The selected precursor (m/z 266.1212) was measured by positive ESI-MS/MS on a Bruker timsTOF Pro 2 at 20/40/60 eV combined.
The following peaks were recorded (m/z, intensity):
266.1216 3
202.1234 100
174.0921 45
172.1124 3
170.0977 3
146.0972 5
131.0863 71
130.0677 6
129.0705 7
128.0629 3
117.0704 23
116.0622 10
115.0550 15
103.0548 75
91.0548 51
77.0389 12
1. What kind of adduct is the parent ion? [M+H]+
2. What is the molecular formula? C14H19NO2S
3. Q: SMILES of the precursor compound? CS(=O)CCNC(=O)C1(c2ccccc2)CCC1
